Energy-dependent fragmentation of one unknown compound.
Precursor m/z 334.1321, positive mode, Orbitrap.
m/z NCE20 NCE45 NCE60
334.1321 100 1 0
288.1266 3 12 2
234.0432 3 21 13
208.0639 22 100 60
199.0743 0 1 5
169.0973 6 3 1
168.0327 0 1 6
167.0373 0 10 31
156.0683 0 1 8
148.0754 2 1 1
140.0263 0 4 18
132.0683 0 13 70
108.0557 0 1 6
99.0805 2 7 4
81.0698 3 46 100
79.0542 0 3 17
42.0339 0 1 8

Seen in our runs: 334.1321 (C17H21ClN3O2+) tops the low-energy scan, 81.0698 (C6H9+) tops the high-energy scan.
ADDUCT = [M+H]+
FRAGMENTS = 288.1266 C16H19ClN3+; 234.0432 C11H9ClN3O+; 208.0639 C10H11ClN3+; 81.0698 C6H9+; 79.0542 C6H7+
FORMULA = C17H20ClN3O2
SMILES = c1(Cl)ccc(-n2nc(C)cc2NC(=O)C2CCC(C)(C)O2)cc1
